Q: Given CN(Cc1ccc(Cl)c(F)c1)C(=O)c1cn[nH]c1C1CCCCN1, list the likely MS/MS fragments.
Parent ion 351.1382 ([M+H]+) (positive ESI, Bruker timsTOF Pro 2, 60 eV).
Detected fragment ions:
[143.006, 1.00] / [106.065, 0.26] / [135.056, 0.22] / [133.076, 0.19]
[80.050, 0.18] / [161.071, 0.17] / [107.061, 0.13] / [150.067, 0.12]
[132.069, 0.10] / [107.029, 0.09] / [79.055, 0.08] / [108.041, 0.07]
